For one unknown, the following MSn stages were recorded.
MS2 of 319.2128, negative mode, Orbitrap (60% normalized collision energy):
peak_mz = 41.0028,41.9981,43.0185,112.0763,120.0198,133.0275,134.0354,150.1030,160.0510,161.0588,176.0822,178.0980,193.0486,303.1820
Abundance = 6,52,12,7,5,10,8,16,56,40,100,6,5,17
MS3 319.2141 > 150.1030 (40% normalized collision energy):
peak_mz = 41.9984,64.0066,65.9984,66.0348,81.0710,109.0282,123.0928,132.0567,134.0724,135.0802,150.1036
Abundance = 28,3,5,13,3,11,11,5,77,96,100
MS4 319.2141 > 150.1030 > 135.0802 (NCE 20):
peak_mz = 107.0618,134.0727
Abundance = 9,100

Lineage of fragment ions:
C17H27N4O2- -(C9H15NO2)-> C8H12N3- -(CH3)-> C7H9N3-
ADDUCT	[M-H]-
FORMULA	C17H28N4O2
SMILES	CCOCC1CCCN(C(=O)Nc2cnc(C(C)(C)C)nc2)C1
